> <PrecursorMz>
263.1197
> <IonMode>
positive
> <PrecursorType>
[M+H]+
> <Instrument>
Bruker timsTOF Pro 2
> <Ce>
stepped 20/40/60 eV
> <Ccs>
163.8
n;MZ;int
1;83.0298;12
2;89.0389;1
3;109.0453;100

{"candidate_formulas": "C7H15FN8S (-0.1 ppm), C14H15FN2O2 (+2.5 ppm), C8H17F3N2O4 (-6.2 ppm), C9H18N4O3S (+9.4 ppm); 17 CHNOPSFCl formulas within 10 ppm", "formula": "C14H15FN2O2", "fragments": "109.0453 C7H6F+", "smiles": "CCCc1nc(C(=O)NCc2ccc(F)cc2)co1", "name": "N-[(4-fluorophenyl)methyl]-2-propyl-1,3-oxazole-4-carboxamide"}
